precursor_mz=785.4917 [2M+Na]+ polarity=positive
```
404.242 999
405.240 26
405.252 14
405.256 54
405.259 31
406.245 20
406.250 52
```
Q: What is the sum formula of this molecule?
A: C22H31N5O
Q: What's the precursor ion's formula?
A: C44H62N10NaO2+
Q: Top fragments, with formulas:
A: 404.242 C22H31N5NaO+
Q: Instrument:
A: Bruker timsTOF Pro 2
Q: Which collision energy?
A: 20/40/60 eV combined
Q: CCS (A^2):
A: 286.9
